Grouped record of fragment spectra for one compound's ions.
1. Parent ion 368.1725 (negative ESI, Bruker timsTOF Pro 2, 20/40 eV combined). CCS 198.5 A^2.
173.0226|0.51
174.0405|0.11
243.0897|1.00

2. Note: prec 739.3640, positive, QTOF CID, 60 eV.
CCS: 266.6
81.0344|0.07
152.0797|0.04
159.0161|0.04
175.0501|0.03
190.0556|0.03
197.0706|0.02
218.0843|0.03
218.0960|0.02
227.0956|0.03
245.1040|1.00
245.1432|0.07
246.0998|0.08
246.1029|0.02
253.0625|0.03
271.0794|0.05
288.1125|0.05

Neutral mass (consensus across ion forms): 369.1798 from 368.1725 as [M-H]-, 369.1784 from 739.3640 as [2M+H]+
{"formula": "C19H23N5O3", "fragments": "from the [M-H]- precursor, 243.0897 C12H11N4O2-", "smiles": "CC1CCCC1NC(=O)N1CCN(c2oc(-c3ccco3)nc2C#N)CC1"}
